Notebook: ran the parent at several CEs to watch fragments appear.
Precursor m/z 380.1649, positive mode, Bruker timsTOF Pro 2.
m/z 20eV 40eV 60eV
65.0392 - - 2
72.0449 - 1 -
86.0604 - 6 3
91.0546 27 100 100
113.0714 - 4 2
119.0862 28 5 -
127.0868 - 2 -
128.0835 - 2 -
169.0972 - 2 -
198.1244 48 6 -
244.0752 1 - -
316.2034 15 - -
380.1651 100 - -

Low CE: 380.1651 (C18H26N3O4S+) most intense. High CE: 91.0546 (C7H7+) most intense.
Adduct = [M+H]+
Fragments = 198.1244 C9H16N3O2+, 119.0862 C9H11+, 91.0546 C7H7+
Formula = C18H25N3O4S
Name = 4-(2-phenylpropanesulfonyl)-2-[5-(propan-2-yl)-1,3,4-oxadiazol-2-yl]morpholine
Smiles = CC(C)c1nnc(C2CN(S(=O)(=O)CC(C)c3ccccc3)CCO2)o1
